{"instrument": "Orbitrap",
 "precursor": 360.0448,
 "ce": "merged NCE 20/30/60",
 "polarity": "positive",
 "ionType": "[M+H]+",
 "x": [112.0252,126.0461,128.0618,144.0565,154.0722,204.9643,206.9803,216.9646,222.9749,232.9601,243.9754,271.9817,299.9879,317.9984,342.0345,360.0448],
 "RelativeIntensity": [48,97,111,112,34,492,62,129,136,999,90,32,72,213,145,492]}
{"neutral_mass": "359.0382", "precursor_ion": "C15H15BrN5O+", "fragments": "317.9984 C12H9BrN5O+; 232.9601 C11H6BrO+; 204.9643 C10H6Br+", "neutral_losses": "C3H6 (propene) to 317.9984", "formula": "C15H14BrN5O", "rdbe": "11", "groups": "amide; benzene ring; aryl bromide", "smiles": "CCCn1nnc(NC(=O)c2cccc3c(Br)cccc23)n1"}
